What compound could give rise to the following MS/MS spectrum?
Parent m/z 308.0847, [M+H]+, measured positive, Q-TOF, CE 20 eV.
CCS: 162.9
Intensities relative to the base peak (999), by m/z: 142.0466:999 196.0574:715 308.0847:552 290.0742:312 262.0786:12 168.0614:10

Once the [M+H]+ adduct is accounted for, M = 308.0847 - 1.0073 = 307.0774 Da.
formula_candidates=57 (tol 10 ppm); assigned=C14H11F2N3O3; error=+1.9 ppm; rdbe=10
Working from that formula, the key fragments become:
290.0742 C14H10F2N3O2+, loss of water (H2O)
196.0574 C10H8F2NO+, loss of C4H4N2O2
142.0466 C7H6F2N+, loss of C7H6N2O3
Fragment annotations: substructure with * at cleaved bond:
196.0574 *C1CCN(c2c(F)cccc2F)C1=O
142.0466 *CN(*)c1c(F)cccc1F
Conclusion: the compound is O=C(NC1CCN(c2c(F)cccc2F)C1=O)c1ccon1, formula C14H11F2N3O3.
